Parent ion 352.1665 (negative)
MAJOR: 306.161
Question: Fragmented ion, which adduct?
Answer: [M+HCOO]-
Question: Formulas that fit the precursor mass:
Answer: C11H22F5N3O (0.0 ppm), C19H21N3O (-0.5 ppm), C11H23ClFN7 (-1.5 ppm), C11H25N5O3S (+1.6 ppm); 8 CHNOPSFCl formulas within 5 ppm
Question: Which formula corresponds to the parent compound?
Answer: C19H21N3O
Question: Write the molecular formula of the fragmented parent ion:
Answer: C20H22N3O3-
Question: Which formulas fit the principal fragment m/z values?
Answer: 306.161 C19H20N3O-
Question: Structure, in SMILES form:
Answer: CCCC(=O)Nc1cc(-c2nc3ccc(C)cc3[nH]2)ccc1C
Question: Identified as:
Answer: N-[2-METHYL-5-(6-METHYL-1H-1,3-BENZODIAZOL-2-YL)PHENYL]BUTANAMIDE
Question: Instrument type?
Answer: Orbitrap ID-X
Question: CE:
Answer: NCE 20%
